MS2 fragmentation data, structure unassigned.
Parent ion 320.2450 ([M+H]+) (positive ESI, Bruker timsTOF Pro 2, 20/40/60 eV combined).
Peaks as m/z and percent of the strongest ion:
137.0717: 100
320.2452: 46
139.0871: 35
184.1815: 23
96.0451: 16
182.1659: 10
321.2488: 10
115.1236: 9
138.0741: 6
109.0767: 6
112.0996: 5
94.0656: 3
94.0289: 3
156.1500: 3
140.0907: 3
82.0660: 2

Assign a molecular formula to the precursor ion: C17H30N5O+. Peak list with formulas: 184.1815 C10H22N3+, 182.1659 C10H20N3+, 139.0871 C7H11N2O+, 137.0717 C7H9N2O+, 115.1236 C6H15N2+. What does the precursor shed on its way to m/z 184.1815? C7H8N2O. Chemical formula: C17H29N5O. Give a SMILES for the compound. CCN1CCN(C2CCN(Cc3cnc(OC)nc3C)C2)CC1. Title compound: 5-{[3-(4-ethylpiperazin-1-yl)pyrrolidin-1-yl]methyl}-2-methoxy-4-methylpyrimidine.
